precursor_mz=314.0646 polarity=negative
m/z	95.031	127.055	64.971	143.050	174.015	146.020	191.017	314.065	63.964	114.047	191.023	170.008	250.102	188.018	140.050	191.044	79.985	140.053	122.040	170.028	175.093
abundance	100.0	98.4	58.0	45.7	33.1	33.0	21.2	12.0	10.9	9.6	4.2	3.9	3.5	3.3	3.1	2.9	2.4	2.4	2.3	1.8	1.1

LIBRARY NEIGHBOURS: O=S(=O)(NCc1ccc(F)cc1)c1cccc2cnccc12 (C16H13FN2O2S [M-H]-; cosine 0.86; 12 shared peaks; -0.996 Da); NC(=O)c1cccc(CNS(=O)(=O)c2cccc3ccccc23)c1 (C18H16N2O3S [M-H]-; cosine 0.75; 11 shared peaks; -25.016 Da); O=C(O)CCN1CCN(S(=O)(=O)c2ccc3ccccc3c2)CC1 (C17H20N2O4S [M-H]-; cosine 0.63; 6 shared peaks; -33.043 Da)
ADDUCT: [M-H]-
FORMULA: C17H14FNO2S
FRAGMENTS: 191.017 C10H7O2S-; 146.020 C9H6S-; 127.055 C10H7-; 95.031 C6H4F-; 64.971 HO2S-
RDBE: 11
SMILES: Fc1ccc(CNS(=O)(=O)c2ccc3ccccc3c2)cc1
INSTRUMENT: Bruker timsTOF Pro 2
COLLISION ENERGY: 40 eV
CCS: 173.2
